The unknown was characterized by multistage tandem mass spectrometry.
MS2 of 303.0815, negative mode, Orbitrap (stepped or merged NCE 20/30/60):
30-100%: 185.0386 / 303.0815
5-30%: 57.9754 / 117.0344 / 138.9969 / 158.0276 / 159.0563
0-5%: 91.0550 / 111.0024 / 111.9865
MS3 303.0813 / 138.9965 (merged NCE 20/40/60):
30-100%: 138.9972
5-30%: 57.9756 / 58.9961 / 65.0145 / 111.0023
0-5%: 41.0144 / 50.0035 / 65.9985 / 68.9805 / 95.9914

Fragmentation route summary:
C15H15N2O3S-, minus C10H12O2 gives C5H3N2OS-
Precursor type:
[M-H]-
What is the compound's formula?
C15H16N2O3S
Best-matching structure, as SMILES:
CCOC(=O)Cc1csc(NC(=O)Cc2ccccc2)n1
